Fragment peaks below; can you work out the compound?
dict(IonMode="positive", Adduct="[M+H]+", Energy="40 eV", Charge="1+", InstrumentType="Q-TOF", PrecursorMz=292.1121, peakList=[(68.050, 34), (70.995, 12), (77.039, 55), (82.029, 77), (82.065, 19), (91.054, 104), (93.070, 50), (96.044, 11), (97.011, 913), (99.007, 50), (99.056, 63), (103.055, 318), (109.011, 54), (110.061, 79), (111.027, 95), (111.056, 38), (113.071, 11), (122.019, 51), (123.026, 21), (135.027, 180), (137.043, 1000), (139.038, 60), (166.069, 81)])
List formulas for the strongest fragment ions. 137.043 C8H9S+, 135.027 C8H7S+, 97.011 C5H5S+. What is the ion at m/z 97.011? C5H5S+. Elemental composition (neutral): C14H17N3O2S. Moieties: amide; tertiary amine; pyrrolidine; thiophene. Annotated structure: Cc1cc(NC(=O)CN2CCCC2c2cccs2)on1.
